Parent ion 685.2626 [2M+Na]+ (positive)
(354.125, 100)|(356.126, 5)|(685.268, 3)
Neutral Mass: 331.1354
Formula: C17H21N3O2S
Instrument: Bruker timsTOF Pro 2
Collision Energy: 20 eV
Ccs: 248.2
